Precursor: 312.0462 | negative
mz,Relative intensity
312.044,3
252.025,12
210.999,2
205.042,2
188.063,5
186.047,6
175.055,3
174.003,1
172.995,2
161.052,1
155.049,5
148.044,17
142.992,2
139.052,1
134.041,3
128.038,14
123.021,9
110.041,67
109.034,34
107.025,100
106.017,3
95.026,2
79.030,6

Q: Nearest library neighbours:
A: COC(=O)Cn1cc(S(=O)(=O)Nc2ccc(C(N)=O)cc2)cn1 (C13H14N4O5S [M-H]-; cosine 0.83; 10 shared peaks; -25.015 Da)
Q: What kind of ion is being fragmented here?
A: [M-H]-
Q: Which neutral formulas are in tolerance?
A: C12H12FN3O4S (+0.7 ppm), C20H8FNO2 (-1.4 ppm), C9H11ClF3N5O2 (-5.9 ppm), C12H15ClF3NOS (+6.3 ppm), C10H18Cl2N3O2P (+6.7 ppm); 69 CHNOPSFCl formulas within 10 ppm
Q: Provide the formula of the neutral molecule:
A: C12H12FN3O4S
Q: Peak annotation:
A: 252.025 C10H7FN3O2S-; 123.021 C5H3N2O2-; 110.041 C6H5FN-; 107.025 C5H3N2O-; 79.030 C4H3N2-
Q: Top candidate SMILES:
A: COC(=O)Cn1cc(S(=O)(=O)Nc2ccc(F)cc2)cn1
Q: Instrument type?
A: Bruker timsTOF Pro 2
Q: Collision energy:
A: 40 eV
Q: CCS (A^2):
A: 165.1
